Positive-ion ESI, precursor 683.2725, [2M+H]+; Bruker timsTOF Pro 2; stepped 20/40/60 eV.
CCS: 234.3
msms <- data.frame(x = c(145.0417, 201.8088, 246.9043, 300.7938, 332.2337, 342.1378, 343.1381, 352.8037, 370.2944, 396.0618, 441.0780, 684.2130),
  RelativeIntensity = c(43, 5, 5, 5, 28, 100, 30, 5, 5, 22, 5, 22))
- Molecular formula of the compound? C17H19N5OS
- Major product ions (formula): 342.1378 C17H20N5OS+
- Give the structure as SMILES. O=C(c1n[nH]c2ccccc12)N1CCCN(Cc2cscn2)CC1
- Compound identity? 3-{4-[(1,3-thiazol-4-yl)methyl]-1,4-diazepane-1-carbonyl}-1H-indazole
